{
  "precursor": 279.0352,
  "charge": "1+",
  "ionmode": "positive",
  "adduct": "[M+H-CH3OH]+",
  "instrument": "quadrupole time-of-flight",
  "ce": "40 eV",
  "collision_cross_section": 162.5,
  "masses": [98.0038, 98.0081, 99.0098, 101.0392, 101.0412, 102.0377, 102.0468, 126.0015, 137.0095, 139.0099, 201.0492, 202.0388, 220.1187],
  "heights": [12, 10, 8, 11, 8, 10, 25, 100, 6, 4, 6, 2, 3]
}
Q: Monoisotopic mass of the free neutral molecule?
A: 310.0543
Q: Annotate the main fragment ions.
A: 201.0492 C11H9N2S+; 126.0015 C5H4NOS+; 102.0468 C8H6+; 101.0392 C8H5+
Q: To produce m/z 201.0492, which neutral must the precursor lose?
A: C2H3ClO
Q: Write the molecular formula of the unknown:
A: C14H15ClN2O2S
Q: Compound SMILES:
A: COCC(NC(=O)c1scnc1C)c1ccc(Cl)cc1
